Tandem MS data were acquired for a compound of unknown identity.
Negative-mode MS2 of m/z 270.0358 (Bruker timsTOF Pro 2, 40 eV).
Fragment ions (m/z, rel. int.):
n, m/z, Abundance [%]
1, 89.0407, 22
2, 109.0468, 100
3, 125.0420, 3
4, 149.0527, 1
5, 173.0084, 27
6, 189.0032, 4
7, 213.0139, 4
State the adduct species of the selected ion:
[M-H]-
What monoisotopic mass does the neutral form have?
271.0427
Deduce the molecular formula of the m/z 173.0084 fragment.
C7H6FO2S-
Which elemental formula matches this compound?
C10H10FN3O3S
Can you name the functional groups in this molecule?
aniline nitrogen, sulfonamide, benzene ring, aryl fluoride
Translate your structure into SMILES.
Cc1nonc1NS(=O)(=O)c1cccc(F)c1C
